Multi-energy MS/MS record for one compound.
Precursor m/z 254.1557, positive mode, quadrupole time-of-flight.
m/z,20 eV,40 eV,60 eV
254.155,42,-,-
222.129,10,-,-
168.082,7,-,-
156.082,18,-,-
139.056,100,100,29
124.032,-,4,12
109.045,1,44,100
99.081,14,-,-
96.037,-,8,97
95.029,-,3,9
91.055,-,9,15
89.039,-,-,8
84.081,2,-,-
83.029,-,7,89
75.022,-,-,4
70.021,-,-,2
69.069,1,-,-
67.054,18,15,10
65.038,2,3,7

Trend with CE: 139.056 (C8H8FO+) dominant early, 109.045 (C7H6F+) dominant late.
Adduct	[M+H]+
Fragments	222.129 C13H17FNO+; 156.082 C8H11FNO+; 139.056 C8H8FO+; 124.032 C7H5FO+; 109.045 C7H6F+; 99.081 C6H11O+; 96.037 C6H5F+; 91.055 C7H7+
Formula	C14H20FNO2
Smiles	COCC1(NCc2cc(OC)ccc2F)CCC1
